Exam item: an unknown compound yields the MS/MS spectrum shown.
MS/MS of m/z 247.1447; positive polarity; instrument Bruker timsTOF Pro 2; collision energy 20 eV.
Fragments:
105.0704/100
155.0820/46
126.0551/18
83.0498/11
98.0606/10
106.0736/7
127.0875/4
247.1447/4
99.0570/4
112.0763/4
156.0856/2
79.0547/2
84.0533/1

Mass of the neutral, [M+H]+ basis: 247.1447 - 1.0073 = 246.1374 Da
Mass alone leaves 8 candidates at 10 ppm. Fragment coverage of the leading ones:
C11H19FN2O3 -2.2 ppm, 49%
C14H18N2O2 +2.4 ppm, 96%
C7H15FN8O +8.7 ppm, 96%
Result: C14H18N2O2 (+2.4 ppm, RDBE 7). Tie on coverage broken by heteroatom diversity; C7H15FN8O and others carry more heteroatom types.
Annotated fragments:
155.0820 C7H11N2O2+, loss of C7H8
126.0551 C6H8NO2+, loss of C8H11N
105.0704 C8H9+, loss of C6H10N2O2
98.0606 C5H8NO+, loss of C9H11NO
83.0498 C5H7O+, loss of C9H12N2O
Output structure Cc1cccc(CN2C(=O)NC(C)C(C)C2=O)c1, formula C14H18N2O2.
